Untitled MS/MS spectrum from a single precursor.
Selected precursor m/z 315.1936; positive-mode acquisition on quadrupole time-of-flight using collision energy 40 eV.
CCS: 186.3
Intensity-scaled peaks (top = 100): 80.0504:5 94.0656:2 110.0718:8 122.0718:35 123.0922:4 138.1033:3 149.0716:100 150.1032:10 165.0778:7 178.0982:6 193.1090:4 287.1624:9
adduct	[M+H]+
neutral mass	314.1855
precursor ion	C16H23N6O+
formula	C16H22N6O
groups	amide, pyrazole
smiles	Cn1nc(C2CC2)cc1C(=O)NCc1nnc(C2CCC2)n1C
